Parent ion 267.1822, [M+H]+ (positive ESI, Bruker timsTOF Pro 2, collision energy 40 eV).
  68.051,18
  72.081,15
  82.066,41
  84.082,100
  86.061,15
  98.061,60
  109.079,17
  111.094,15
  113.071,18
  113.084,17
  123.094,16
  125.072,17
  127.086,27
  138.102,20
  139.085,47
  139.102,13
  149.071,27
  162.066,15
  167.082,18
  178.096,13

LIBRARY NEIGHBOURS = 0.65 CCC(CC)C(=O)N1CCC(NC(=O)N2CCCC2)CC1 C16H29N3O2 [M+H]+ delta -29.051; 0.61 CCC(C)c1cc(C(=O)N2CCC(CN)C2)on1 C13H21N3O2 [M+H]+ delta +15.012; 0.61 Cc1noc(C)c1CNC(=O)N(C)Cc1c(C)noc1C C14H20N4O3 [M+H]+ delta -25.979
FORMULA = C13H22N4O2
GROUPS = amide, primary amine, piperidine, pyrazole
SMILES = Cc1nn(C)c(C)c1OCC(=O)N1CCCC(N)C1
NAME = 1-(3-aminopiperidin-1-yl)-2-[(1,3,5-trimethyl-1H-pyrazol-4-yl)oxy]ethan-1-one
